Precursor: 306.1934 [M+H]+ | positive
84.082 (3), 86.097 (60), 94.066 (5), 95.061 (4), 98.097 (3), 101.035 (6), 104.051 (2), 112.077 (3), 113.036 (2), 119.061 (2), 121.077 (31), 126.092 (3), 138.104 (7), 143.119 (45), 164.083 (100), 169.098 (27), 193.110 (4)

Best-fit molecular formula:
C15H23N5O2
Assign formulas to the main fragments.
169.098 C8H13N2O2+, 164.083 C8H10N3O+, 143.119 C7H15N2O+, 121.077 C7H9N2+, 86.097 C5H12N+
Notes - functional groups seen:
amide, urea, piperidine, imidazole
Q: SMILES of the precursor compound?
O=C(NCC(=O)N1CCCCC1)NC1CCc2[nH]cnc2C1
Which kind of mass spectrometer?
Bruker timsTOF Pro 2
Energy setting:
40 eV
Collision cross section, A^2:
173.0
